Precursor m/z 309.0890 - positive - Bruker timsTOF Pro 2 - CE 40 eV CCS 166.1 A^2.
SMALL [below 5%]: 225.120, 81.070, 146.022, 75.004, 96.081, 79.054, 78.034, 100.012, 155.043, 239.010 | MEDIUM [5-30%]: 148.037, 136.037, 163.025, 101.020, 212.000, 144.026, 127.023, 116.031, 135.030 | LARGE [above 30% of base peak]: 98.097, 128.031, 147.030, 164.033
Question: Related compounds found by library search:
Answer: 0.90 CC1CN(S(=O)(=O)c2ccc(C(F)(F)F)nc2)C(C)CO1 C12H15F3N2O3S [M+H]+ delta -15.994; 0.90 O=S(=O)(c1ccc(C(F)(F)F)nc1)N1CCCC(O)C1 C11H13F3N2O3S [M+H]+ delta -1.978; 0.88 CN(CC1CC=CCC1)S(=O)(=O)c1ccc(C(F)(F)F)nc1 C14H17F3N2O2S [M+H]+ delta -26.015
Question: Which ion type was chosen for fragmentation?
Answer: [M+H]+
Question: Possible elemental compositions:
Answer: C11H20ClF3O2S (-2.4 ppm), C12H15F3N2O2S (+3.5 ppm), C14H14ClFN4O (-7.4 ppm), C11H17FN2O5S (-8.1 ppm), C14H16ClF3O2 (+8.5 ppm); 65 CHNOPSFCl formulas within 10 ppm
Question: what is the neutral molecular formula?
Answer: C12H15F3N2O2S
Question: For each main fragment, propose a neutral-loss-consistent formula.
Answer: 212.000 C6H5F3NO2S+; 148.037 C6H5F3N+; 146.022 C6H3F3N+; 98.097 C6H12N+; 81.070 C6H9+
Question: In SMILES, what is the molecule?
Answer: n1cc(S(=O)(=O)N2CC(C)C(C)C2)ccc1C(F)(F)F
